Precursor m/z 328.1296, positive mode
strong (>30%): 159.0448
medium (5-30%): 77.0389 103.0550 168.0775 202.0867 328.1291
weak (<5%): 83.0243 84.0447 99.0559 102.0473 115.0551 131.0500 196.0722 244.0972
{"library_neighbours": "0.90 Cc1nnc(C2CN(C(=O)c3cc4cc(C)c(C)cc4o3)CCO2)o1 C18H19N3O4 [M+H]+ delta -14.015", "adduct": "[M+H]+", "formula": "C17H17N3O4", "diagnostic_ions": "77.0389 = phenyl", "smiles": "Cc1nnc(C2CN(C(=O)c3oc4ccccc4c3C)CCO2)o1", "instrument": "Bruker timsTOF Pro 2", "collision_energy": "20/40/60 eV combined", "ccs": "173.7"}
